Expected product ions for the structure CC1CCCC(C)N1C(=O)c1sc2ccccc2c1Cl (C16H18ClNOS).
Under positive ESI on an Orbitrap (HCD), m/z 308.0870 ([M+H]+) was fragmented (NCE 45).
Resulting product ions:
55.054:10[C4H7+] 194.967:100[C9H4ClOS+] 211.994:7[C9H7ClNOS+]
